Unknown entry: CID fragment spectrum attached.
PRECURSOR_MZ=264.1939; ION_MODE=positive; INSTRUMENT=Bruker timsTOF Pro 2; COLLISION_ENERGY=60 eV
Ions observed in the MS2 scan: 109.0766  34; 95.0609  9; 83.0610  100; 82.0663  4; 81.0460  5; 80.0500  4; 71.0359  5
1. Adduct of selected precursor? [M+H]+
2. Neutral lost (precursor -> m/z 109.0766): C6H13N5
3. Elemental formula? C12H21N7
4. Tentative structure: n1nc(CNCCn2cc(C)cn2)n(CCCC)n1
